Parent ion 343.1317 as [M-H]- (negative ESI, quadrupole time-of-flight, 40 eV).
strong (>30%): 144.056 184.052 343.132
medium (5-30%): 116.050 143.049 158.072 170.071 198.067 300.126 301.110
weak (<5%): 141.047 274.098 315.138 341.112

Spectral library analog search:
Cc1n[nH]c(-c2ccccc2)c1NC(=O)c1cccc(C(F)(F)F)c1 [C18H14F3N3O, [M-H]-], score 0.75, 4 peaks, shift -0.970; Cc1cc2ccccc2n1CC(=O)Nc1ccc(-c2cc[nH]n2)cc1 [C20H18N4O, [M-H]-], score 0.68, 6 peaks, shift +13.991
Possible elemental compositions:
C19H16N6O (+1.2 ppm), C12H25FN2O6S (-8.0 ppm), C13H29ClN2O2S2 (+8.9 ppm); 69 CHNOPSFCl formulas within 10 ppm
What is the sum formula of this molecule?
C19H16N6O
RDBE:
15
Tentative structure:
Cn1ccnc1-c1cccc(NC(=O)c2cccc(-c3ncn[nH]3)c2)c1
